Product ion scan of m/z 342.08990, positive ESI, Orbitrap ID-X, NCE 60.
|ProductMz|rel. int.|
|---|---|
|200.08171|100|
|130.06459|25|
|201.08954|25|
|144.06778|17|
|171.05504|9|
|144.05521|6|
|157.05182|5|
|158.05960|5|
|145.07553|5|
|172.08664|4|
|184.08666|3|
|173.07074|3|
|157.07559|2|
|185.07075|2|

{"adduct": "[M+H]+", "precursor_ion": "C17H16N3O3S+", "formula": "C17H15N3O3S", "rdbe": "12", "smiles": "Cn1nc(-c2ccccc2NS(=O)(=O)c2ccccc2)ccc1=O"}
